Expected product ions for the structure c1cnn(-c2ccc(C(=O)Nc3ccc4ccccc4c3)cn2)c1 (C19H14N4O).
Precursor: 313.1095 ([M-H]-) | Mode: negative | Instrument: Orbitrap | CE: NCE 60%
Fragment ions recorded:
Ion m/z & rel. int. & Annotation \\
41.9980 & 3 & CNO- \\
67.0296 & 100 & C3H3N2- \\
117.0453 & 9 &  \\
144.0560 & 25 & C8H6N3- \\
